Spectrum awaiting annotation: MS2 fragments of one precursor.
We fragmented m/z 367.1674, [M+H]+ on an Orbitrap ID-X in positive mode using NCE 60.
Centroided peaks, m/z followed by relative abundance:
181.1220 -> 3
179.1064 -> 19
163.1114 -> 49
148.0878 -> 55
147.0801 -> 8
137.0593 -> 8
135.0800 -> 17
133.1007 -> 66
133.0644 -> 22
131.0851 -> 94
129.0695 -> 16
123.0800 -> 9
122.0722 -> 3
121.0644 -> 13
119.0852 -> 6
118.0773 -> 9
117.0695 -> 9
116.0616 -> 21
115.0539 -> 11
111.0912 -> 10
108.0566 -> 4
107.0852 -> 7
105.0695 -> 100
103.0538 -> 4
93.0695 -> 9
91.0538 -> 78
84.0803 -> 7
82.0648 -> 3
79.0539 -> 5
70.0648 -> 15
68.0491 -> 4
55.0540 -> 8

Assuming [M+H]+, what neutral mass results? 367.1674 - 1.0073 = 366.1601 Da.
formula_candidates=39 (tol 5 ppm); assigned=C18H26N2O4S; error=-3.3 ppm; rdbe=7
Fragment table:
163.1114 C11H15O+, loss of C7H12N2O3S
148.0878 C10H12O+, loss of C8H15N2O3S
133.1007 C10H13+, loss of C8H14N2O4S
131.0851 C10H11+, loss of C8H16N2O4S
129.0695 C10H9+, loss of C8H18N2O4S
105.0695 C8H9+, loss of C10H18N2O4S
91.0538 C7H7+, loss of C11H20N2O4S; benzyl/tropylium
Pieces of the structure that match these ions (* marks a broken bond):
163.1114 *c1cc(C(C)C)c(OC)cc1C
133.1007 *c1cc(C(C)C)c(*)cc1C
131.0851 *c1cc(C(C)C)c(*)cc1C
129.0695 *c1cc(C(C)C)c(*)cc1C
Verdict: COc1cc(C)c(S(=O)(=O)N2CCN(C3CC3)C(=O)C2)cc1C(C)C (formula C18H26N2O4S).
